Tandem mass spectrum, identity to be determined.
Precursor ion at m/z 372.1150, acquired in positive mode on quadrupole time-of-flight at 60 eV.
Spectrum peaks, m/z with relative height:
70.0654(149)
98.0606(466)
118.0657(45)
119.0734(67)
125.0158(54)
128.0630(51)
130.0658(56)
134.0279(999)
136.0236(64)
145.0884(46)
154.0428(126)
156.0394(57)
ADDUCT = [M+H]+
NEUTRAL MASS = 371.1070
PRECURSOR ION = C16H23ClN3O3S+
FRAGMENTS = 145.0884 C10H11N+; 134.0279 C4H8NO2S+; 130.0658 C9H8N+; 128.0630 C10H8+; 125.0158 C7H6Cl+; 119.0734 C8H9N+; 98.0606 C5H8NO+; 70.0654 C4H8N+
FORMULA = C16H22ClN3O3S
SMILES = O=C(CCN1CCCS1(=O)=O)N1CCNCC1c1cccc(Cl)c1
